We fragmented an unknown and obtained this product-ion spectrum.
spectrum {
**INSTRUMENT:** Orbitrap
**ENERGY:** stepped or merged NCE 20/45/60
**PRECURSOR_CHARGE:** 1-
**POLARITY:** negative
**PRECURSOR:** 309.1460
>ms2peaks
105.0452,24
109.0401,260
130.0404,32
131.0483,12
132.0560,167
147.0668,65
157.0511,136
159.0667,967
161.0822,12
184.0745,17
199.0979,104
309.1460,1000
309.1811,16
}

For [M-H]- the neutral molecule weighs 309.1460 + 1.0073 = 310.1533.
Within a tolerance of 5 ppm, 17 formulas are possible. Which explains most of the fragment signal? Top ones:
C15H22N2O5 +1.3 ppm, 16%
C12H23FN2O6 -2.4 ppm, 14%
C16H18N6O -3.0 ppm, 100%
C9H23N6O4P +4.6 ppm, 22%
The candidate C16H18N6O wins on explained fragment intensity; error -3.0 ppm, RDBE 11.
Key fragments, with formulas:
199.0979 C11H11N4-, loss of C5H6N2O
159.0667 C8H7N4-, loss of C8H10N2O
157.0511 C8H5N4-, loss of C8H12N2O
147.0668 C7H7N4-, loss of C9H10N2O
132.0560 C7H6N3-, loss of C9H11N3O
130.0404 C7H4N3-, loss of C9H13N3O
109.0401 C5H5N2O-, loss of C11H12N4
Pieces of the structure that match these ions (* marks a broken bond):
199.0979 *CC1CN(c2ncnc3cc(C)[nH]c23)C1
147.0668 *N(*)c1ncnc2cc(C)[nH]c12
132.0560 *c1ncnc2cc(C)[nH]c12
130.0404 *c1ncnc2cc(C)[nH]c12
Identified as 6-methyl-2-[(1-{6-methyl-5H-pyrrolo[3,2-d]pyrimidin-4-yl}azetidin-3-yl)methyl]-2,3-dihydropyridazin-3-one (C16H18N6O); SMILES: Cc1ccc(=O)n(CC2CN(c3ncnc4cc(C)[nH]c34)C2)n1
